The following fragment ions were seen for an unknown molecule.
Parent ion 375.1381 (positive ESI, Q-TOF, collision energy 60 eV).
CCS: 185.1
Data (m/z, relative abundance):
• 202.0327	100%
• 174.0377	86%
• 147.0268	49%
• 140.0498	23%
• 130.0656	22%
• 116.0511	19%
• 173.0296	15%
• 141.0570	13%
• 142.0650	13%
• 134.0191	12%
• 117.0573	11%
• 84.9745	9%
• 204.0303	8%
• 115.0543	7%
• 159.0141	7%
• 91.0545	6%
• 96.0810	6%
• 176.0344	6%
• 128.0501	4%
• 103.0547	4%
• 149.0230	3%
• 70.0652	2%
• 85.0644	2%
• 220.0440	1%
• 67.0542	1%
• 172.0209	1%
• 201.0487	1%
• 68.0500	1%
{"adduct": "[M+H]+", "formula": "C19H22N2O4S", "smiles": "Cc1ccccc1-c1nc(C(=O)N(CCC(=O)O)CC2CCCO2)cs1"}
